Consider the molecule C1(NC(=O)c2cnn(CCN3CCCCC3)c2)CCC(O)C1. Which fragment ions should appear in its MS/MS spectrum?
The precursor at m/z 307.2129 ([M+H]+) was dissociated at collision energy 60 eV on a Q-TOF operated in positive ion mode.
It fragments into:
{69.071, 5} C5H9+|{82.067, 2} C5H8N+|{84.082, 10} C5H10N+|{110.098, 3} C7H12N+|{112.113, 100} C7H14N+
